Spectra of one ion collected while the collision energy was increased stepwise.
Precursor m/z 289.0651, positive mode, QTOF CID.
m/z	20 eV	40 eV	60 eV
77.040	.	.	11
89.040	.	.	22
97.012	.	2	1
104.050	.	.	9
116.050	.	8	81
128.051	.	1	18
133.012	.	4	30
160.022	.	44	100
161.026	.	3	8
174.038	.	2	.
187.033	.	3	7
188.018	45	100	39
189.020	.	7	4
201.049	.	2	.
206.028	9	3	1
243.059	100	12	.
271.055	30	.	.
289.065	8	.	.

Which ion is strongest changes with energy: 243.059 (C13H11N2OS+) at the low end, 160.022 (C9H6NS+) at the high end.
Question: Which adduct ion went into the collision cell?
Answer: [M+H]+
Question: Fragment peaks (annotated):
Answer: 271.055 C14H11N2O2S+; 243.059 C13H11N2OS+; 188.018 C10H6NOS+; 160.022 C9H6NS+; 77.040 C6H5+
Question: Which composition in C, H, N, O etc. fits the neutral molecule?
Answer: C14H12N2O3S
Question: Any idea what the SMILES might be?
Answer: O=C(NC1(C(=O)O)CC1)c1csc(-c2ccccc2)n1
